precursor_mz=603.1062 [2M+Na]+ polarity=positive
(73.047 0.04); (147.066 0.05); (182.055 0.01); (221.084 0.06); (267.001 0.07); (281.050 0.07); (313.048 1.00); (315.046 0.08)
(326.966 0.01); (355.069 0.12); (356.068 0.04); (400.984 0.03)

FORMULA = C11H10N6O2S
INSTRUMENT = Bruker timsTOF Pro 2
COLLISION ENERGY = stepped 20/40/60 eV
CCS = 230.8
